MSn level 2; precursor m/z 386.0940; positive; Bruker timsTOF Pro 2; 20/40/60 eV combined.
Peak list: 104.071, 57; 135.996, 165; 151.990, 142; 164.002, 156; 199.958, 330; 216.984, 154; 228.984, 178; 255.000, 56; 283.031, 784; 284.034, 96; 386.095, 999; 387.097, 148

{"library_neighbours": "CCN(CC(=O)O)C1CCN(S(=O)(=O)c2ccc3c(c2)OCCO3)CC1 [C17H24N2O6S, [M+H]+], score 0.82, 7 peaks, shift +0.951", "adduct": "[M+H]+", "formula": "C16H20ClN3O4S", "fragments": "283.031 C12H12ClN2O2S+; 228.984 C8H6ClN2O2S+; 199.958 C7H3ClNO2S+; 135.996 C7H3ClN+; 104.071 C4H10NO2+", "groups": "carboxylic acid, tertiary amine, nitrile, sulfonamide, benzene ring, piperidine, aryl chloride", "smiles": "CCN(CC(=O)O)C1CCN(S(=O)(=O)c2ccc(Cl)cc2C#N)CC1"}
